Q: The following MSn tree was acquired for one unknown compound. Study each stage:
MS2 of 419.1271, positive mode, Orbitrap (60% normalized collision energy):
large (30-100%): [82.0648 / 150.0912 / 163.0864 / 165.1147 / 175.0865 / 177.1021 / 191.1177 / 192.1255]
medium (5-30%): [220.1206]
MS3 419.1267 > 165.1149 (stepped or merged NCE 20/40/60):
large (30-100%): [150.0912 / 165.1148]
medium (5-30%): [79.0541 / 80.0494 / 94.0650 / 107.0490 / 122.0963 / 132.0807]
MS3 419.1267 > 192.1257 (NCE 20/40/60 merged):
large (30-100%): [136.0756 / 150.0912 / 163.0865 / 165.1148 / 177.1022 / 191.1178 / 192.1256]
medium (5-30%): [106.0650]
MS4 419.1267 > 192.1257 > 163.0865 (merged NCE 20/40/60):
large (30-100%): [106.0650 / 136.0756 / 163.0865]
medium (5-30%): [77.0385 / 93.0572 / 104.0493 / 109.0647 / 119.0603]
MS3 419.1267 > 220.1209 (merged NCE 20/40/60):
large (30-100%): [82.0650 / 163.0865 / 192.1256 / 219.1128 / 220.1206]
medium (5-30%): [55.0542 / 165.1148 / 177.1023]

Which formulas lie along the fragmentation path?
C20H23N2O6S+ -(C10H8NO5S)-> C10H15NO+
C20H23N2O6S+ -(C9H7O5S)-> C11H16N2O+ -(C2H5)-> C9H11N2O+
C20H23N2O6S+ -(C8H7O4S)-> C12H16N2O2+
1. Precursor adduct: [M+H]+
2. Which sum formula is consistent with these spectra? C20H22N2O6S
3. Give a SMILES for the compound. COc1cc(NS(=O)(=O)c2ccc3c(c2)OCCO3)ccc1N1CCCCC1=O
